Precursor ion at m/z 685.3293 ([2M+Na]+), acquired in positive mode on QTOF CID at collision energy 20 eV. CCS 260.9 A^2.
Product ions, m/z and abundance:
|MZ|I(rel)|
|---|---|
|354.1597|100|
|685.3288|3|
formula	C18H22FN3O2
rdbe	9
